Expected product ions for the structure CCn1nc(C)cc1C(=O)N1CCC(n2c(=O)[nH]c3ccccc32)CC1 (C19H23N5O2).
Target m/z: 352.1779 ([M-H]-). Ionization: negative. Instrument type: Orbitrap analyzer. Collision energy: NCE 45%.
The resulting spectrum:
Major: 133.0401. Moderate: 41.9981	132.0324	187.0867.
